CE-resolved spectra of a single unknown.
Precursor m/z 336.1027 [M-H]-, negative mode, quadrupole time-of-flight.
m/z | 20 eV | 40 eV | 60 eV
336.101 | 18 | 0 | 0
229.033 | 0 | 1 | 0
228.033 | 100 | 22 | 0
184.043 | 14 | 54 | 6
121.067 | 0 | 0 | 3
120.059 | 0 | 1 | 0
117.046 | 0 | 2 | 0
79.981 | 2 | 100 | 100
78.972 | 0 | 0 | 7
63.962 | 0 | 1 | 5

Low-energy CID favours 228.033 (C9H10NO4S-), whereas high-energy CID favours 79.981 (H2NO2S-).
Q: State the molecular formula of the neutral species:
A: C15H19N3O4S
Q: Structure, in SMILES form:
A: CCc1cc(CNS(=O)(=O)c2cc(C(=O)O)cc(C)c2C)[nH]n1
